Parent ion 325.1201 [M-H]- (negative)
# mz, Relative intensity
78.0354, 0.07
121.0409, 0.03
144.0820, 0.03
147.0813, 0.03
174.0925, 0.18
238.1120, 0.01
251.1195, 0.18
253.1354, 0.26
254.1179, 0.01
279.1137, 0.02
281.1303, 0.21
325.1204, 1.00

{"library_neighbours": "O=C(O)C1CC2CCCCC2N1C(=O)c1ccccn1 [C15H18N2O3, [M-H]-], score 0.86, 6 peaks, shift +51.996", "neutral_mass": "326.1267", "candidate_formulas": "C11H24ClN4O3P (-0.2 ppm), C18H18N2O4 (+2.2 ppm), C12H20F2N2O6 (-4.8 ppm); 55 CHNOPSFCl formulas within 10 ppm", "formula": "C18H18N2O4", "fragments": "281.1303 C17H17N2O2-; 253.1354 C16H17N2O-; 174.0925 C11H12NO-", "smiles": "COc1ccc2c(c1)N(C(=O)c1ccnc(C(=O)O)c1)CCCC2", "name": "4-(8-methoxy-2,3,4,5-tetrahydro-1H-1-benzazepine-1-carbonyl)pyridine-2-carboxylic acid", "instrument": "Bruker timsTOF Pro 2", "collision_energy": "20 eV", "ccs": "177.6"}
